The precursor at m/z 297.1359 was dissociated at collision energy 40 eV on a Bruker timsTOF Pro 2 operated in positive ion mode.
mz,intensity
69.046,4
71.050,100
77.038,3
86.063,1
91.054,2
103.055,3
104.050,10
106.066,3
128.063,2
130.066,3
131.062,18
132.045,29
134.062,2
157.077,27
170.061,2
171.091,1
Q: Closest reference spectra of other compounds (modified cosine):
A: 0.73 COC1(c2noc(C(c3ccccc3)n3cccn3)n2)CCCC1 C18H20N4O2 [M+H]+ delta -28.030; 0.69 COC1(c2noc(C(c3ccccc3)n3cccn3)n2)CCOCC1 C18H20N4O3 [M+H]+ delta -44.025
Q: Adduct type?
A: [M+H]+
Q: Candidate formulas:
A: C12H24O6S (-2.5 ppm), C16H16N4O2 (+4.4 ppm), C13H20ClF3N2 (+6.5 ppm), C13H17F5N2 (-8.7 ppm); 30 CHNOPSFCl formulas within 10 ppm
Q: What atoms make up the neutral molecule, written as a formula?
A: C16H16N4O2
Q: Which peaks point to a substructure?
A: 91.054 = benzyl/tropylium, 77.038 = phenyl
Q: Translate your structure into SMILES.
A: c1ccc(C(c2nc(C3CCCO3)no2)n2cccn2)cc1
